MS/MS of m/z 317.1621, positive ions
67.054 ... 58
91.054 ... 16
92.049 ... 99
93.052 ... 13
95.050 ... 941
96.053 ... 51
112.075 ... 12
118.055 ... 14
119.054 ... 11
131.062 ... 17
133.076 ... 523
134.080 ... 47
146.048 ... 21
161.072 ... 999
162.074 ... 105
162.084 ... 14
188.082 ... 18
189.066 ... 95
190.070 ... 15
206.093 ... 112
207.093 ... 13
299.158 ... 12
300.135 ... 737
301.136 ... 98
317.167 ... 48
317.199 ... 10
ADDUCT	[M+H]+
FORMULA	C16H20N4O3
SMILES	Cn1c(=O)n(CC(=O)NC2CCCC2C(N)=O)c2ccccc21
INSTRUMENT	Bruker timsTOF Pro 2
COLLISION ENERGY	stepped 20/40/60 eV
